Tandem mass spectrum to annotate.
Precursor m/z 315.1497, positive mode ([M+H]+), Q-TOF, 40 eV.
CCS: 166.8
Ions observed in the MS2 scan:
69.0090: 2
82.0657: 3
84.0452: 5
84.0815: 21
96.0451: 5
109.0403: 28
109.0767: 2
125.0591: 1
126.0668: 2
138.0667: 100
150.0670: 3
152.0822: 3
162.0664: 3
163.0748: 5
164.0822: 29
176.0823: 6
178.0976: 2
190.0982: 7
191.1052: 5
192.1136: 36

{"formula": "C13H22N4O3S", "groups": "aniline nitrogen; sulfonamide; piperidine; pyrimidine", "smiles": "CCS(=O)(=O)N(C)C1CCN(c2nc(C)cc(=O)[nH]2)CC1"}
